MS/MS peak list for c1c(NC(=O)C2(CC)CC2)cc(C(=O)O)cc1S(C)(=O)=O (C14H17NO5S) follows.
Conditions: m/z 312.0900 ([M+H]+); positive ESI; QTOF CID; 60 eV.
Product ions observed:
152.9998 [343] C7H5O2S+, 135.0314 [523] C7H5NO2+, 123.0314 [196],
120.0207 [886] C7H4O2+, 119.0133 [835] C7H3O2+, 118.0291 [736] C7H4NO+,
117.0207 [712] C7H3NO+, 107.0373 [237] C6H5NO+, 106.0416 [374],
92.0257 [910] C6H4O+, 90.0345 [261] C6H4N+, 77.0385 [1000] C6H5+
